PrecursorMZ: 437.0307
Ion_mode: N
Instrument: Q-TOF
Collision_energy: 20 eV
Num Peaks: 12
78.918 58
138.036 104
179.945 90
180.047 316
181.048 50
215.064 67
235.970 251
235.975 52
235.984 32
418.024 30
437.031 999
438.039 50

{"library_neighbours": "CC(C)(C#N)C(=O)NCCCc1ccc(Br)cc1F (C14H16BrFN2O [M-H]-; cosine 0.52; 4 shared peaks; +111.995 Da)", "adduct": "[M-H]-", "formula": "C19H17BrF2N2O3", "diagnostic_ions": "78.918 = bromide", "smiles": "O=C(NCc1cc(Br)ccc1F)C1CC(O)CN1C(=O)c1ccc(F)cc1", "name": "N-[(5-bromo-2-fluorophenyl)methyl]-1-(4-fluorobenzoyl)-4-hydroxypyrrolidine-2-carboxamide"}
